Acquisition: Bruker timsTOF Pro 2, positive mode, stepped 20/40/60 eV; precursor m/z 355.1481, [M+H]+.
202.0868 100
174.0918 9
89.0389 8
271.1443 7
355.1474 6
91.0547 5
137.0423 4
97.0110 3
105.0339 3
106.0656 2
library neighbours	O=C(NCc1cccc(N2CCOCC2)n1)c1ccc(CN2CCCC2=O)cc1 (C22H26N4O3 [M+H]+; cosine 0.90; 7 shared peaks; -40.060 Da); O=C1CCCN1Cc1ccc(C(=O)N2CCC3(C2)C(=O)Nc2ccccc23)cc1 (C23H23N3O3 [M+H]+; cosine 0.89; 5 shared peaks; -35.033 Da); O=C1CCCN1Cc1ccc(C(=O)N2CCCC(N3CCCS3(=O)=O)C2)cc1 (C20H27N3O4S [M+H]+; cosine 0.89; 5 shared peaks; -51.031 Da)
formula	C20H22N2O2S
fragments	271.1443 C16H19N2O2+, 202.0868 C12H12NO2+, 174.0918 C11H12NO+, 137.0423 C8H9S+, 91.0547 C7H7+, 89.0389 C7H5+
smiles	O=C1CCCN1Cc1ccc(C(=O)N2CCCC2c2cccs2)cc1
